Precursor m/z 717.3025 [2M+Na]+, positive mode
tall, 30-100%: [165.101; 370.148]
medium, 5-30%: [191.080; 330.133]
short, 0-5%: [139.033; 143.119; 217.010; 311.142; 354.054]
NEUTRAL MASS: 347.1569
FORMULA: C14H20F3N5O2
SMILES: CCN1CCCC(NC(=O)Nc2cnn(CC)c2C(F)(F)F)C1=O
INSTRUMENT: Bruker timsTOF Pro 2
COLLISION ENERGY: 60 eV
CCS: 257.4
